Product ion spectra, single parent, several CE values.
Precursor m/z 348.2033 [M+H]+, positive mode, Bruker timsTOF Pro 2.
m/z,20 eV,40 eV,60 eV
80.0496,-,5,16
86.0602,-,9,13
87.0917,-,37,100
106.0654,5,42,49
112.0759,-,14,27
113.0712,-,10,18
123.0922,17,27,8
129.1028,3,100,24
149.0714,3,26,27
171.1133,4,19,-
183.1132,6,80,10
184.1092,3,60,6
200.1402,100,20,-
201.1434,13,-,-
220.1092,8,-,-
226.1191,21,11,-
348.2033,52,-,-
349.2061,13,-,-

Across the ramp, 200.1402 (C9H18N3O2+) is the base peak at the low end and 87.0917 (C4H11N2+) at the high end.
Question: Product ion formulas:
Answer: 226.1191 C10H16N3O3+; 200.1402 C9H18N3O2+; 184.1092 C8H14N3O2+; 183.1132 C9H15N2O2+; 171.1133 C8H15N2O2+; 149.0714 C8H9N2O+; 129.1028 C6H13N2O+; 123.0922 C7H11N2+
Question: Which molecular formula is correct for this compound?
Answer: C17H25N5O3
Question: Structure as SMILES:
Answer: CC(=O)N1CCN(C(=O)CCNC(=O)NC(C)c2cccnc2)CC1
